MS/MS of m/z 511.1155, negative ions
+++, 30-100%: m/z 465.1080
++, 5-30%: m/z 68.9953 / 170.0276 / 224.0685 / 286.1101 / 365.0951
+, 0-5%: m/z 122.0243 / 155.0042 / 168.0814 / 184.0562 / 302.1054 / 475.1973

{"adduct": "[M+HCOO]-", "formula": "C22H21F3N2O4S", "groups": "amide; sulfone; alcohol; benzene ring; trifluoromethyl", "smiles": "Cc1c(C(=O)Nc2ccc(S(C)(=O)=O)cc2)cn(CCO)c1-c1ccccc1C(F)(F)F", "name": "Esaxerenone", "instrument": "Orbitrap ID-X", "collision_energy": "stepped or merged NCE 15/20/60"}
